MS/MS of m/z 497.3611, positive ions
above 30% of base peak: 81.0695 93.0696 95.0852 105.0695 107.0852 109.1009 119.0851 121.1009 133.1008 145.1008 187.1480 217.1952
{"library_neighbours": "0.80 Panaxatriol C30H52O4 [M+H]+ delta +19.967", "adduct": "[M+H-H2O]+", "candidate_formulas": "C36H50S (+2.1 ppm), C19H48FN10O3P (+2.2 ppm), C32H50O5 (-2.8 ppm), C26H48F2N6S (+2.8 ppm); 40 CHNOPSFCl formulas within 5 ppm", "formula": "C32H50O5", "fragments": "217.1952 C16H25+; 187.1480 C14H19+; 145.1008 C11H13+; 121.1009 C9H13+; 119.0851 C9H11+; 109.1009 C8H13+; 107.0852 C8H11+; 95.0852 C7H11+", "class": "Lipids and lipid-like molecules / Prenol lipids", "name": "3-O-acetyl-11-hydroxy-beta-boswellic acid", "smiles": "CC(=O)OC1CCC2(C)C(CCC3(C)C2C(O)C=C2C4C(C)C(C)CCC4(C)CCC23C)C1(C)C(=O)O", "reported_from": "Boswellia sacra", "instrument": "Orbitrap ID-X, MSn scans merged into one pseudo-MS2", "collision_energy": "merged NCE 20/30/40/60"}
